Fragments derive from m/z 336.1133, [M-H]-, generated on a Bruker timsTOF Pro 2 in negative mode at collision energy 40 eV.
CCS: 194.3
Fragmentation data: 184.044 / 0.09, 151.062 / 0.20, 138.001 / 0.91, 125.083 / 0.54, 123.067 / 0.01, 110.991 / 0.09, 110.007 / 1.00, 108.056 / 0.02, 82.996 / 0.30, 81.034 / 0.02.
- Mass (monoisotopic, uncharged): 337.1209
- Fragment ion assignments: 138.001 C6H4NOS-, 125.083 C5H9N4-, 110.007 C5H4NS-
- What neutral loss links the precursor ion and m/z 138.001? C8H14N4O2
- What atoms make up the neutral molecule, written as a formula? C14H19N5O3S
- Annotated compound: ethyl 3-methyl-5-({[3-(1H-1,2,4-triazol-3-yl)propyl]carbamoyl}amino)thiophene-2-carboxylate
- Which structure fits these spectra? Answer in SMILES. CCOC(=O)c1sc(NC(=O)NCCCc2nc[nH]n2)cc1C
